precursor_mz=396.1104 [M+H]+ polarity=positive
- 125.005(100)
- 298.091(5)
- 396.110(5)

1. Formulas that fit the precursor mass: C17H16F3N5OS (+0.9 ppm), C10H23ClFN5O6S (-2.6 ppm), C15H23Cl2N3O5 (+4.2 ppm), C14H22F5NO2S2 (+4.8 ppm); 83 CHNOPSFCl formulas within 5 ppm
2. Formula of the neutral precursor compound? C17H16F3N5OS
3. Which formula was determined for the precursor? C17H17F3N5OS+
4. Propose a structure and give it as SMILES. Cc1ccc(C(=O)N2CCN(c3nnc4ccc(C(F)(F)F)cn34)CC2)s1
5. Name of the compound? 1-(5-METHYLTHIOPHENE-2-CARBONYL)-4-[6-(TRIFLUOROMETHYL)-[1,2,4]TRIAZOLO[4,3-A]PYRIDIN-3-YL]PIPERAZINE
6. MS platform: Orbitrap ID-X
7. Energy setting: NCE 30
